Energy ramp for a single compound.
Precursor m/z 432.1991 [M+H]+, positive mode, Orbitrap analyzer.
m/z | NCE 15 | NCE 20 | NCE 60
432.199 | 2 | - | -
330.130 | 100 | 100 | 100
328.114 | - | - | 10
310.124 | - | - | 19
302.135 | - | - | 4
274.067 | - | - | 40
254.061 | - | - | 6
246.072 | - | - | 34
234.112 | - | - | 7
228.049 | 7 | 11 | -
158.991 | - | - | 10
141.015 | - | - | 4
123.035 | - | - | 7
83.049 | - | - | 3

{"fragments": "330.130 C19H18F2NO2+; 310.124 C19H17FNO2+; 274.067 C15H10F2NO2+; 246.072 C14H10F2NO+", "formula": "C24H27F2NO4", "smiles": "CC1=C(C(=O)OCC2CCCO2)C(c2ccc(F)c(F)c2)C2=C(CC(C)(C)CC2=O)N1"}
